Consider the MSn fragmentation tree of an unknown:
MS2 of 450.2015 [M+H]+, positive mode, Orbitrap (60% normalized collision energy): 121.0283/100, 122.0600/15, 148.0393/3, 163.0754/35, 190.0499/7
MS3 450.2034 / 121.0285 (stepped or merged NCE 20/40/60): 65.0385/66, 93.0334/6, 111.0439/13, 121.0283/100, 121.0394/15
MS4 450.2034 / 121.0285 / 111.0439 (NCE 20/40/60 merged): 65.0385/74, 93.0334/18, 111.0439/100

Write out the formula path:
C25H28N3O5+, minus C18H23N3O3 gives C7H5O2+
Which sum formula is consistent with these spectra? C25H27N3O5
Suggested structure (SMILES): CCCOc1ccc(C(O)=C2C(=O)C(=O)N(CCCn3ccnc3)C2c2ccc(C)o2)cc1
